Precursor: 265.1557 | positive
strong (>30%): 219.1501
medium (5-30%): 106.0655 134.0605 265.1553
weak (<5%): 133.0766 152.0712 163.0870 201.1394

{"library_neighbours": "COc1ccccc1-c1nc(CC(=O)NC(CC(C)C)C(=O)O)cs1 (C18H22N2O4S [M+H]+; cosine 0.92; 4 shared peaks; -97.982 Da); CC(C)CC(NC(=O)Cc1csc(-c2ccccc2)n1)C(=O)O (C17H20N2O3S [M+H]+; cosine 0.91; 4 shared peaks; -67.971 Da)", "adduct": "[M+H]+", "neutral_mass": "264.1474", "formula": "C14H20N2O3", "fragments": "219.1501 C13H19N2O+, 201.1394 C13H17N2+, 134.0605 C8H8NO+, 106.0655 C7H8N+", "rdbe": "6", "smiles": "Cc1cc(C)nc(C(=O)NC(CC(C)C)C(=O)O)c1", "instrument": "Bruker timsTOF Pro 2", "collision_energy": "20 eV", "ccs": "168.6"}
